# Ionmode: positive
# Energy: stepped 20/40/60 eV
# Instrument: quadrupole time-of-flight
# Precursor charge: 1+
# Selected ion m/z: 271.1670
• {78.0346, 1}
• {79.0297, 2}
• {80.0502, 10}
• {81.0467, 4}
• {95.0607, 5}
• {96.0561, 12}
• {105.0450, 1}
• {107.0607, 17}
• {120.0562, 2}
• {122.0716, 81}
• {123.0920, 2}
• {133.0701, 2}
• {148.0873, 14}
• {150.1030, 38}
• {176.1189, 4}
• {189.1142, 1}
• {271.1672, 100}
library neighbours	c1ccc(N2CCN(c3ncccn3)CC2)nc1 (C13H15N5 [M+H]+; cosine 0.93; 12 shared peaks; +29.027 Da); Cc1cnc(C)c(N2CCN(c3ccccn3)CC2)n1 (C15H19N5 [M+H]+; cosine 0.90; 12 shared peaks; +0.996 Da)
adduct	[M+H]+
formula	C14H18N6
fragments	176.1189 C10H14N3+; 150.1030 C8H12N3+; 148.0873 C8H10N3+; 122.0716 C6H8N3+; 107.0607 C6H7N2+; 96.0561 C4H6N3+; 95.0607 C5H7N2+; 81.0467 C4H5N2+
rdbe	9
groups	piperazine
smiles	Cc1cnc(C)c(N2CCN(c3cccnn3)CC2)n1
name	2,5-dimethyl-3-[4-(pyridazin-3-yl)piperazin-1-yl]pyrazine
